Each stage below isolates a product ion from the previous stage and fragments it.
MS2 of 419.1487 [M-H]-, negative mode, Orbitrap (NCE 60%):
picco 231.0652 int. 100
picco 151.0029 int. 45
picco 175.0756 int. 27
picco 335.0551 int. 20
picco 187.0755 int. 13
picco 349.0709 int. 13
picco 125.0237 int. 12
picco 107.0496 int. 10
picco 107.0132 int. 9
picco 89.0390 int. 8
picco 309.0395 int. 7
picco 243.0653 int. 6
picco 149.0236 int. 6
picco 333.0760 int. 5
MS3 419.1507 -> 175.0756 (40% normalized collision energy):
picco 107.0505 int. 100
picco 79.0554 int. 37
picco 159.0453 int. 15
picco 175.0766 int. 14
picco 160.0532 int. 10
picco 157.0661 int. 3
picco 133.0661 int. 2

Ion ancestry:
C25H23O6- -(C14H12O4)-> C11H11O2-
- Top-ranked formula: C25H24O6
- Which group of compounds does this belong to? Flavonoids
- NP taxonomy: Shikimates and Phenylpropanoids; Flavonoids; Flavones
- Molecular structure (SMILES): c1(-c2oc3cc(O)cc(O)c3c(=O)c2CC=C(C)C)ccc(O)c2c1OC(C)(C)C=C2
- Identity: Kuwanon A
